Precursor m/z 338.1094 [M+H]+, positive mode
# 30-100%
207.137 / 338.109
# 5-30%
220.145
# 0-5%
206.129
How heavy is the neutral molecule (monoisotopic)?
337.1016
What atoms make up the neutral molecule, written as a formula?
C16H20ClN3OS
Structure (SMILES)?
c1(CNc2ccc(N3CCC(CO)CC3)cn2)sccc1Cl
Exam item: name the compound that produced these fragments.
[1-(6-{[(3-chlorothiophen-2-yl)methyl]amino}pyridin-3-yl)piperidin-4-yl]methanol
MS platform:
Bruker timsTOF Pro 2
CE:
20 eV
CCS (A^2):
182.3
